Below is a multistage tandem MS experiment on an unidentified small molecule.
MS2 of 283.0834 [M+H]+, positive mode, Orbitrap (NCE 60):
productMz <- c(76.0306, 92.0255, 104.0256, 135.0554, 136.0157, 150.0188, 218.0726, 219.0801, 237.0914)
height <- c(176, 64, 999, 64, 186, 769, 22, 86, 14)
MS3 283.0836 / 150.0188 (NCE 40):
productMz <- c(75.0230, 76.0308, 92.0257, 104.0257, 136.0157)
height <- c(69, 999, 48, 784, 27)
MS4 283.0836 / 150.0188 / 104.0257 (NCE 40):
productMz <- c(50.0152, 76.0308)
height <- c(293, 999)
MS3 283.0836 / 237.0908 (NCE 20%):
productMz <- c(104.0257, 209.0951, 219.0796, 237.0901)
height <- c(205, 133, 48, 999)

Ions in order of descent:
C14H11N4O3+, minus C7H7N3 gives C7H4NO3+, minus NO2 gives C7H4O+
C14H11N4O3+, minus NO2 gives C14H11N3O+
Q: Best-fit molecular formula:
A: C14H10N4O3
Q: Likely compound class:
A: Organoheterocyclic compounds > Benzimidazoles
Q: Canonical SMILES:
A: O=C(Nc1nc2ccccc2[nH]1)c1cccc([N+](=O)[O-])c1
